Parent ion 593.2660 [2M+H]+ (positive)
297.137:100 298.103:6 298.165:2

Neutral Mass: 296.1292
Formula: C15H21ClN2O2
Instrument: Bruker timsTOF Pro 2
Collision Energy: 20 eV
Ccs: 229.6
